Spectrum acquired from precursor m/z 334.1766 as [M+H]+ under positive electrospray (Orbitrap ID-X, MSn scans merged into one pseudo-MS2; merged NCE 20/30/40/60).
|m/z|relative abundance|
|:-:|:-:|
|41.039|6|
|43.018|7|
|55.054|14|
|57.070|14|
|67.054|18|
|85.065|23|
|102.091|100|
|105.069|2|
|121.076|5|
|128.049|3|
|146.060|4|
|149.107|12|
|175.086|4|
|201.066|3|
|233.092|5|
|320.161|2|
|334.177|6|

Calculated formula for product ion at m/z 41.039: C3H5+
Product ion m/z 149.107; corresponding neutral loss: C8H11NO4
Which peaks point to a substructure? 57.070 = butyl cation
Which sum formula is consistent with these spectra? C17H23N3O4
What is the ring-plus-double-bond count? 8
Any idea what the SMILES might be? C1(NC(=O)Nc2ccc3c(c2)CN(C(=O)OC)CC3)CCOCC1
